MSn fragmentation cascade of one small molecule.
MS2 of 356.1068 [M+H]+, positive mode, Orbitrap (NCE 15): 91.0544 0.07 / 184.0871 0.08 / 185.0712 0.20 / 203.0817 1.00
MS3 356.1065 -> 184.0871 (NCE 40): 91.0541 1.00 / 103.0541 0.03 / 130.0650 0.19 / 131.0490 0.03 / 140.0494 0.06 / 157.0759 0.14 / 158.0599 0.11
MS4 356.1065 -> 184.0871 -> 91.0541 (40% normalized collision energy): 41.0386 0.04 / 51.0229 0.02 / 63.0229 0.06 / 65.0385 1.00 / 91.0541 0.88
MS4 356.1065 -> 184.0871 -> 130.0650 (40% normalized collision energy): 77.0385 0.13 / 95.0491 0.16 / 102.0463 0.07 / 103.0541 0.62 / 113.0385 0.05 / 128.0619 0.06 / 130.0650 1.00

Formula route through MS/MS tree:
C18H18N3O3S+ -(C7H8O3S)-> C11H10N3+ -(C4H3N3)-> C7H7+
C18H18N3O3S+ -(C7H8O3S)-> C11H10N3+ -(C2H2N2)-> C9H8N+
Q: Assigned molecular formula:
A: C18H17N3O3S
Q: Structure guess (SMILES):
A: c1cn(Cc2ccccc2)nc1C(=O)NS(=O)(=O)c1ccc(C)cc1
